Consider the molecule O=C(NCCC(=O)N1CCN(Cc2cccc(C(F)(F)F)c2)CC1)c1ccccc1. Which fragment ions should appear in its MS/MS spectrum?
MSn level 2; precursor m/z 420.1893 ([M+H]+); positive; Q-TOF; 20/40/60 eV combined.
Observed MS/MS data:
105.034	999
245.127	892 <C12H16F3N2+>
420.190	583 <C22H25F3N3O2+>
159.042	366 <C8H6F3+>
176.071	366 <C10H10NO2+>
77.039	127
299.138	121 <C15H18F3N2O+>
134.061	118 <C8H8NO+>
85.077	54 <C4H9N2+>
122.061	25 <C7H8NO+>
256.095	23 <C13H13F3NO+>
